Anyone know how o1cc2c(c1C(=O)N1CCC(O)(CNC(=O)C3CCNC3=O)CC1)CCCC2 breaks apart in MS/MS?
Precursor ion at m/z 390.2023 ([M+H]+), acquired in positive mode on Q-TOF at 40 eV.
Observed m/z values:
                  m/z    Relative intensity
              84.0818                  0.07
              96.0813                  0.09
             112.0399                  0.03
             139.0870                  0.03
             140.0715                  0.03
             149.0604                  1.00
             177.1027                  0.03
             195.1132                  0.05
             244.1334                  0.03
Ion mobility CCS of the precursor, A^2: 195.9
